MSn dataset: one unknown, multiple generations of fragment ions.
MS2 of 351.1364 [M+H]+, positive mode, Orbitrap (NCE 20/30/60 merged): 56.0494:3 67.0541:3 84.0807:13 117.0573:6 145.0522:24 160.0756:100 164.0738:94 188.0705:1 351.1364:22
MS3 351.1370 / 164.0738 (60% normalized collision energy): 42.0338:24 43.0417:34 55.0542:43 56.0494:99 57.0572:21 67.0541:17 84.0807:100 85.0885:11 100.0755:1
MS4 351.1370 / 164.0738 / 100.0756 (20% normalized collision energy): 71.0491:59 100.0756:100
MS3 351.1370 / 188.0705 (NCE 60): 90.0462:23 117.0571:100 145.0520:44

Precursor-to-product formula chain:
C17H23N2O4S+, minus C11H9NO2 gives C6H14NO2S+, minus CH4OS gives C5H10NO+
C17H23N2O4S+, minus C6H13NO2S gives C11H10NO2+
{"formula": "C17H22N2O4S", "smiles": "COc1ccc2[nH]cc(CC(=O)N3CCC(CS(C)(=O)=O)C3)c2c1"}
